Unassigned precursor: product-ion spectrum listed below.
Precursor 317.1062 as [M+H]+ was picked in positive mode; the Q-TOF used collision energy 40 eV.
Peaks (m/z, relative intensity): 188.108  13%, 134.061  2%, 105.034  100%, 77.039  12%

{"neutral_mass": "316.0979", "precursor_ion": "C17H18ClN2O2+", "fragments": "188.108 C12H14NO+; 105.034 C7H5O+; 77.039 C6H5+", "diagnostic_ions": "105.034 = benzoyl; 77.039 = phenyl", "formula": "C17H17ClN2O2", "rdbe": "10", "groups": "amide, benzene ring, pyridine, piperidine, aryl chloride", "smiles": "O=C(c1ccccc1)N1CCCC(Oc2ccc(Cl)cn2)C1"}
